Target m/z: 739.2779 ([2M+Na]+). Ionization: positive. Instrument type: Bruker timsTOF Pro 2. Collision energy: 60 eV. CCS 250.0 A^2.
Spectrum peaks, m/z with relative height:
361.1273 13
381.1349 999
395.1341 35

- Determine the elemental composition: C18H19FN4O3
